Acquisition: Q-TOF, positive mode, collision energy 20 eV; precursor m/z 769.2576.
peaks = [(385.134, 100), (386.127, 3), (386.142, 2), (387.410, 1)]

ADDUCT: [2M+H]+
NEUTRAL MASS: 384.1256
FORMULA: C19H20N4O3S
